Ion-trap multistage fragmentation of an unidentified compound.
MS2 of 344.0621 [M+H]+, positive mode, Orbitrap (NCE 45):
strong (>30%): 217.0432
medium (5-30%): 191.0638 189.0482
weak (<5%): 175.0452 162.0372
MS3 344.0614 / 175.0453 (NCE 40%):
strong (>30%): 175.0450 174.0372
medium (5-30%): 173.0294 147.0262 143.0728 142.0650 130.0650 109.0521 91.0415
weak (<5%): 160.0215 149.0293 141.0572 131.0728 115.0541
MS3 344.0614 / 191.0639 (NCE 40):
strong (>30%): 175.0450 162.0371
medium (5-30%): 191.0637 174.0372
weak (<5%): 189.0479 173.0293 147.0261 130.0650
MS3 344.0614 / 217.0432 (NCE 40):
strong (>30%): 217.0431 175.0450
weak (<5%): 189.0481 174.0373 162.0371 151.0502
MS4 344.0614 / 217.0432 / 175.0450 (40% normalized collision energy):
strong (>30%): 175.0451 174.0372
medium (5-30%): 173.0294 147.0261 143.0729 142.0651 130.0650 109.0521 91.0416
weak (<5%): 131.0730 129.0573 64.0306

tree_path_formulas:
C17H15ClN3OS+, minus C7H6ClN2O gives C10H9NS+
C17H15ClN3OS+, minus C7H4ClNO gives C10H11N2S+
C17H15ClN3OS+, minus C6H6ClN gives C11H9N2OS+, minus CNO gives C10H9NS+
1. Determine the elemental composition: C17H14ClN3OS
2. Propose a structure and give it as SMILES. O=C(NCc1ccnc(-c2cccs2)c1)Nc1ccccc1Cl
